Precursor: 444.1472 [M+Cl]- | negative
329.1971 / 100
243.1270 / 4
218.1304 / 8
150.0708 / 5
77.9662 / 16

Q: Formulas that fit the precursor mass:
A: C18H27N5O4S (-1.4 ppm), C12H26F3N5O7 (-1.5 ppm), C19H28F4NO2P (-3.9 ppm), C11H24F5N9S (-4.3 ppm), C16H32ClF3NO3P (+4.3 ppm); 105 CHNOPSFCl formulas within 10 ppm
Q: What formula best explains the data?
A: C18H27N5O4S
Q: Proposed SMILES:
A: NC(=O)c1ccc(N2CCCCC2)c(NC(=O)C2CCN(S(N)(=O)=O)CC2)c1
Q: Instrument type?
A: Bruker timsTOF Pro 2
Q: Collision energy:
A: 60 eV
Q: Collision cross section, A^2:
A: 279.4
